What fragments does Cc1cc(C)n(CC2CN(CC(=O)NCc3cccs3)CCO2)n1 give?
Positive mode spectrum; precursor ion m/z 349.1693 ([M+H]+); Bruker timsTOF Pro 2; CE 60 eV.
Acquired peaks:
82.0651   0.042
94.0655   0.045
97.0110   1.000
97.0763   0.056
99.0065   0.045
108.0685   0.025
109.0764   0.296
112.0761   0.238
123.0922   0.107
135.0922   0.339
151.0873   0.062
153.1029   0.497
Ion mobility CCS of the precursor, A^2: 180.3
